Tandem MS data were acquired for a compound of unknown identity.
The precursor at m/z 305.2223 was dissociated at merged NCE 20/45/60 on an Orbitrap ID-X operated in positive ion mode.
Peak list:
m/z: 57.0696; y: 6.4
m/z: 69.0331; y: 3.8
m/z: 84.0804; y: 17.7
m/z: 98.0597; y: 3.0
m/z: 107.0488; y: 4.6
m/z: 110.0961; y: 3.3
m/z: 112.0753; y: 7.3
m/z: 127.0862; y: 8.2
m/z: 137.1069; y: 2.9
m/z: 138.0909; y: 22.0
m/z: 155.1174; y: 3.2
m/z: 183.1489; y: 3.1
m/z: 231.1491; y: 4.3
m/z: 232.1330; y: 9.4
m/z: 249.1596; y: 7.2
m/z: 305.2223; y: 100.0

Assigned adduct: [M+H]+. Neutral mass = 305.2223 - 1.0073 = 304.2150 Da.
At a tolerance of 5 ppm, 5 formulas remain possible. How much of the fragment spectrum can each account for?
C18H28N2O2 -0.2 ppm, 89%
C11H28N8S -2.4 ppm, 44%
C13H29ClN6 +2.6 ppm, 30%
C15H29FN2O3 -3.9 ppm, 63%
C11H25FN8O +4.9 ppm, 76%
Chosen: C18H28N2O2. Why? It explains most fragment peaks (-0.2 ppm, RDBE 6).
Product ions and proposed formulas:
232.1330 C14H18NO2+, loss of C4H11N
138.0909 C8H12NO+, loss of C10H17NO
127.0862 C6H11N2O+, loss of C12H18O
112.0753 C6H10NO+, loss of C12H19NO
84.0804 C5H10N+, loss of C13H19NO2
Structural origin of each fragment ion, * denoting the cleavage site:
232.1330 *C(=O)C1CCN(CCCOc2ccccc2)C1
138.0909 *CCCN1CCC(C(*)=O)C1
127.0862 *CN1CCC(C(=O)N*)C1
84.0804 *CN1CCC(*)C1
Compound: CC(C)(C)NC(=O)C1CCN(CCCOc2ccccc2)C1; Formula: C18H28N2O2
